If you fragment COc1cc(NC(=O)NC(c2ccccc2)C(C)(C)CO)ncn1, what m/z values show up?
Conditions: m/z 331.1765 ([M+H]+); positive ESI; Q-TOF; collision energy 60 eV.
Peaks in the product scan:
105.070	100
91.055	75
111.020	36
85.041	33
126.067	32
79.055	25
103.055	23
152.046	23
77.040	21
68.014	12
117.071	7
115.055	5
